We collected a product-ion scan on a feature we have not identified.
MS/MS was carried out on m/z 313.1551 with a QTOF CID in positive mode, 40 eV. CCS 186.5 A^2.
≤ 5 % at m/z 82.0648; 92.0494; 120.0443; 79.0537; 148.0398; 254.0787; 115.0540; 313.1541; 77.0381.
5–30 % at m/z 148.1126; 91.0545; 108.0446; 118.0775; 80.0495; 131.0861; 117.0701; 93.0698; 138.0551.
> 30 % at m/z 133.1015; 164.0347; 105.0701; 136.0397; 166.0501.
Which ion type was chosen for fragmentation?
[M+H]+
Formula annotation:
C18H20N2O3
What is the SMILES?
Cc1ncc(C(=O)O)cc1C(=O)NCc1ccc(C(C)C)cc1
